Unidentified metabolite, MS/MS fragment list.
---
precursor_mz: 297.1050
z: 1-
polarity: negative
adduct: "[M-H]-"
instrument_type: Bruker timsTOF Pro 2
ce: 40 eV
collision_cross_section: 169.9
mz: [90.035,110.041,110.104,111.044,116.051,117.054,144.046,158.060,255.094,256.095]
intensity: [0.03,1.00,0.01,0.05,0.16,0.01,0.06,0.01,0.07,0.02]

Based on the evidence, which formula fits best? C17H15FN2O2. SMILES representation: O=C(Nc1ccc(F)cc1)C1Cc2ccccc2N1C(C)=O.
